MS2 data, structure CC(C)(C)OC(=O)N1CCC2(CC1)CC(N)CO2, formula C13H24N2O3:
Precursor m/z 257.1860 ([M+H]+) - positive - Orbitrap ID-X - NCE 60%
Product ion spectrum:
42.0336|7;57.0695|6;60.0440|100;96.0803|3;98.0960|11
